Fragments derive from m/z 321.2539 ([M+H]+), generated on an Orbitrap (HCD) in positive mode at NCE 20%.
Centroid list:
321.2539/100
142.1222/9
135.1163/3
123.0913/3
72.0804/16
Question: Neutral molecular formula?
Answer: C19H32N2O2
Question: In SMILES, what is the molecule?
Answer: C1C2CC3CC(C2)CC1(NC(=O)CN(C)CC1CCCC1O)C3
